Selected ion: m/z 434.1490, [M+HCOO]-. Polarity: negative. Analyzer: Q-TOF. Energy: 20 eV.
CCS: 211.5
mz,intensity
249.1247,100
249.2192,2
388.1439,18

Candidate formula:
C20H24ClN3O3
Which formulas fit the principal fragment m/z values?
388.1439 C20H23ClN3O3-, 249.1247 C13H17N2O3-
Loss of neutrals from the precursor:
CH2O2 (formic acid from the adduct) to 388.1439
Structure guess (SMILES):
O=C(NC1CCN(C(=O)C2CC2)CC1)C1CC(=O)N(c2cccc(Cl)c2)C1
